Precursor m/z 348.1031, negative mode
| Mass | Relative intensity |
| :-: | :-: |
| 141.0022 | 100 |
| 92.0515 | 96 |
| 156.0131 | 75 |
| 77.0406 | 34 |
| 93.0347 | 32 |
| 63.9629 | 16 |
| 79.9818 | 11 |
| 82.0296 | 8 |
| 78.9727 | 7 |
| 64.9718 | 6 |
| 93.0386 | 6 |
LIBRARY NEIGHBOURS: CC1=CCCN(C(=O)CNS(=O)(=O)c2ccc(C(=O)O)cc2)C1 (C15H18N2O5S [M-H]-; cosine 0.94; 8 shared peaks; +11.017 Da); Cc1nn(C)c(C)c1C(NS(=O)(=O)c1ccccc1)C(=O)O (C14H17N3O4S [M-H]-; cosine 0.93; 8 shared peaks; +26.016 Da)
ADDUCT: [M-H]-
FORMULA: C16H19N3O4S
NAME: N-[1-(3-methyl-1,2-oxazole-5-carbonyl)piperidin-3-yl]benzenesulfonamide
SMILES: Cc1cc(C(=O)N2CCCC(NS(=O)(=O)c3ccccc3)C2)on1
INSTRUMENT: Bruker timsTOF Pro 2
COLLISION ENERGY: 60 eV
CCS: 178.3
